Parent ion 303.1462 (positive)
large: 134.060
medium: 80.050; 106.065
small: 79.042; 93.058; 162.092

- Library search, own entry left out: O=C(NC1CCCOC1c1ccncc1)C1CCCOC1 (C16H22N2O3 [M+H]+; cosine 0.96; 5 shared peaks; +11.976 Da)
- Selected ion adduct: [M+H]+
- Possible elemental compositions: C13H23N2O4P (-2.1 ppm), C15H18N4O3 (+3.4 ppm), C10H24FN2O5P (-5.8 ppm), C12H22N4O3S (-7.7 ppm); 32 CHNOPSFCl formulas within 10 ppm
- Proposed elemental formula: C15H18N4O3
- What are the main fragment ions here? 162.092 C10H12NO+, 134.060 C8H8NO+, 106.065 C7H8N+, 80.050 C5H6N+
- Candidate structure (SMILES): Cc1conc1NC(=O)NC1CCCOC1c1ccncc1
- MS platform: Bruker timsTOF Pro 2
- Which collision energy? 60 eV
